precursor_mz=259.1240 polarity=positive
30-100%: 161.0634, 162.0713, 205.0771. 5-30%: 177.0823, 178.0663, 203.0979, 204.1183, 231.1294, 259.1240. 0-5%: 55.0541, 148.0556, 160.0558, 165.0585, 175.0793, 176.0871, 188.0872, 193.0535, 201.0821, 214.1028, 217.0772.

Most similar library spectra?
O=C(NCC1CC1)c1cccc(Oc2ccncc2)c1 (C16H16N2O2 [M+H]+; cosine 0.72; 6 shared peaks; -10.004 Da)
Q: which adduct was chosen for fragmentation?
[M+H]+
Top-ranked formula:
C15H15FN2O
Inferred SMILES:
Cc1cc(C(=O)NCC2CC2)c2ccc(F)cc2n1
Instrument:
Orbitrap ID-X
CE:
45% (normalized)
